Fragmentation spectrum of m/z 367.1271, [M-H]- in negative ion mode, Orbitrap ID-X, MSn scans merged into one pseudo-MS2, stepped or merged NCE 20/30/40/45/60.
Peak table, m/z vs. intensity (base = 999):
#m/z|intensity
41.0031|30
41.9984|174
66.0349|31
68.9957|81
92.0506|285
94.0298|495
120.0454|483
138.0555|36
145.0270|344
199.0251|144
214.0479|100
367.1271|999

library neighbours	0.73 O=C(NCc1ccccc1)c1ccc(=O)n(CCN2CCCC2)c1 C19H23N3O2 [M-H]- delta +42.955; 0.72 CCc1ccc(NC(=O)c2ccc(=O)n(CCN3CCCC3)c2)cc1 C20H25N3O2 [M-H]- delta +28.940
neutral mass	368.1348
candidate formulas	C18H19F3N2O3 (-1.1 ppm), C12H20F3N6O2P (+1.7 ppm), C13H17FN8O4 (-3.5 ppm); 50 CHNOPSFCl formulas within 5 ppm
formula	C18H19F3N2O3
fragments	145.0270 C7H4F3-, 120.0454 C7H6NO-, 94.0298 C5H4NO-
smiles	COCCn1cc(C(=O)NC(C)c2cccc(C(F)(F)F)c2)ccc1=O
